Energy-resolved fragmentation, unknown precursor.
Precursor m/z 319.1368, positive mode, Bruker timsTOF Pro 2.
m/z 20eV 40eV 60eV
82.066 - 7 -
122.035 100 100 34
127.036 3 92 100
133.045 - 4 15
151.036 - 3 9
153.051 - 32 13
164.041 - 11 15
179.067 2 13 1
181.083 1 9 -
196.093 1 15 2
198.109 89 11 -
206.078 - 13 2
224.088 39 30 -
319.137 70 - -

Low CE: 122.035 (C5H4N3O+) most intense. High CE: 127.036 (C7H5F2+) most intense.
Q: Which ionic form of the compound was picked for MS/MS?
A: [M+H]+
Q: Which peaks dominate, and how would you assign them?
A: 224.088 C12H12F2NO+, 206.078 C12H10F2N+, 198.109 C11H14F2N+, 196.093 C11H12F2N+, 179.067 C11H9F2+, 153.051 C9H7F2+, 133.045 C9H6F+, 127.036 C7H5F2+
Q: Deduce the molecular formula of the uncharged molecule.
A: C16H16F2N4O
Q: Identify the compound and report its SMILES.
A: O=C(Nc1ccnnc1)N1CCCC(c2ccc(F)c(F)c2)C1
Q: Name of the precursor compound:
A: 3-(3,4-difluorophenyl)-N-(pyridazin-4-yl)piperidine-1-carboxamide
